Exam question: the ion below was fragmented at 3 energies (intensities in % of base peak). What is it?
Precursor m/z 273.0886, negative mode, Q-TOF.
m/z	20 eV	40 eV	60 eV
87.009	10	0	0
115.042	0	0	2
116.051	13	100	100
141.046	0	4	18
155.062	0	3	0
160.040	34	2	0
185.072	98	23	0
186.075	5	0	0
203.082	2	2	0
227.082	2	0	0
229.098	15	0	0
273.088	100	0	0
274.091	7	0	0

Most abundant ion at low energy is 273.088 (C14H13N2O4-); at high energy it is 116.051 (C8H6N-).
{"adduct": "[M-H]-", "formula": "C14H14N2O4", "smiles": "O=C(O)C1CN(C(=O)c2cc3ccccc3[nH]2)CCO1", "name": "4-(1H-indole-2-carbonyl)morpholine-2-carboxylic acid"}
